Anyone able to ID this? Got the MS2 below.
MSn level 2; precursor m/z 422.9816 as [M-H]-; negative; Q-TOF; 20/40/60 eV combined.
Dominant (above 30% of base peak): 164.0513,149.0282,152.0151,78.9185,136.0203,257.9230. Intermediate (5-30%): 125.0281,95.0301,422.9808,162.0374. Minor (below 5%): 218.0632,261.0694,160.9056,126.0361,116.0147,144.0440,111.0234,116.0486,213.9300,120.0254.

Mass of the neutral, [M-H]- basis: 422.9816 + 1.0073 = 423.9889 Da
The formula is C17H14BrFN2O3S (-0.9 ppm, RDBE 11).
Subformula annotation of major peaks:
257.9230 C8H5BrNO2S-, loss of C9H8FNO
218.0632 C12H9FNO2-, loss of C5H4BrNOS
164.0513 C9H7FNO-, loss of C8H6BrNO2S
152.0151 C7H3FNO2-, loss of C10H10BrNOS
136.0203 C7H3FNO-, loss of C10H10BrNO2S
95.0301 C6H4F-, loss of C11H9BrN2O3S
78.9185 Br-, loss of C17H13FN2O3S; bromide
Structural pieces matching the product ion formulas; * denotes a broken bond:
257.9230 *C(=O)C(C)NC(=O)c1ccc(Br)s1
218.0632 *C(C)C(=O)Nc1ccc(F)cc1OCC#C
164.0513 *Nc1ccc(F)cc1OCC#C
152.0151 *Oc1cc(F)ccc1NC(*)=O
Taken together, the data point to C#CCOc1cc(F)ccc1NC(=O)C(C)NC(=O)c1ccc(Br)s1 (C17H14BrFN2O3S).
Other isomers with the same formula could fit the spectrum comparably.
